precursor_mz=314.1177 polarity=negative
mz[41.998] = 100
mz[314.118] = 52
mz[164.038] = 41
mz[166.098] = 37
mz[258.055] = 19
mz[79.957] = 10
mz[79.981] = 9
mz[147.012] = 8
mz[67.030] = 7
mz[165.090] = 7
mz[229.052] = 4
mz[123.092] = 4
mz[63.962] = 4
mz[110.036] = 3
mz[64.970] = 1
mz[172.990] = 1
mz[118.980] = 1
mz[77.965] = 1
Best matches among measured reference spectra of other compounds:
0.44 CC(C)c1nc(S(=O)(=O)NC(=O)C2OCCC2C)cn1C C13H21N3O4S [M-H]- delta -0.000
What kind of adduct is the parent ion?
[M-H]-
Calculate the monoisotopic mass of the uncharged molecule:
315.1253
Formula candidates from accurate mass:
C13H21N3O4S (-1.0 ppm), C8H22ClN7O2S (+1.8 ppm), C12H19FN5O2P (-3.4 ppm); 21 CHNOPSFCl formulas within 5 ppm
Which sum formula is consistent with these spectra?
C13H21N3O4S
Formula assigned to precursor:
C13H20N3O4S-
What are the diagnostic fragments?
41.998 = cyanate
SMILES:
O=C(NS(=O)(=O)C1CCCOC1)c1cnn(C(C)(C)C)c1
Instrument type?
Orbitrap ID-X
Energy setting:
45% (normalized)
